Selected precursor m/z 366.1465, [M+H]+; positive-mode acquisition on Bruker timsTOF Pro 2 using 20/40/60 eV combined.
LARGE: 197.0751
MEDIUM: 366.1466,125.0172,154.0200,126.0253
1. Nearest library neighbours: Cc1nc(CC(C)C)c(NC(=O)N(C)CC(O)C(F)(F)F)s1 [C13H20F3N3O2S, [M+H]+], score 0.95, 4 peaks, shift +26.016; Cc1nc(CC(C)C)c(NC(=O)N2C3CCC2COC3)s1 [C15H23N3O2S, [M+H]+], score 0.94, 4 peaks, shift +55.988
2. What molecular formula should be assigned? C15H22F3N3O2S
3. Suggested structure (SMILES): Cc1nc(CC(C)C)c(NC(=O)N2CCOC(C(F)(F)F)C2C)s1
